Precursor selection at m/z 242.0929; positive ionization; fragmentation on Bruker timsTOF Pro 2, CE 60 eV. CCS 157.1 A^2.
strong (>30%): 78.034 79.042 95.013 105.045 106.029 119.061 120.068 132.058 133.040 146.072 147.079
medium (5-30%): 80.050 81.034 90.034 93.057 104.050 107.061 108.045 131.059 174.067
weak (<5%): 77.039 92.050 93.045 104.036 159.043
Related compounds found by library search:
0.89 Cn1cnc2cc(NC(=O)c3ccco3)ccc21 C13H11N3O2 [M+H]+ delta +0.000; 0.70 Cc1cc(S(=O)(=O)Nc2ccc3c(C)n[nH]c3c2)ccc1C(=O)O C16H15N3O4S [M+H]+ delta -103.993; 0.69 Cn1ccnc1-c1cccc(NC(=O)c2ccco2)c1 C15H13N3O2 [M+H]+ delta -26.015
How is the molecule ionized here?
[M+H]+
Monoisotopic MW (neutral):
241.0851
Which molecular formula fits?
C13H11N3O2
What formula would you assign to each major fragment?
174.067 C9H8N3O+; 146.072 C8H8N3+; 131.059 C8H7N2+; 119.061 C7H7N2+; 95.013 C5H3O2+; 77.039 C6H5+
Compound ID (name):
N-(2-methyl-1H-1,3-benzodiazol-5-yl)furan-2-carboxamide
Structure, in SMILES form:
n1c(C)[nH]c2ccc(NC(=O)c3ccco3)cc12
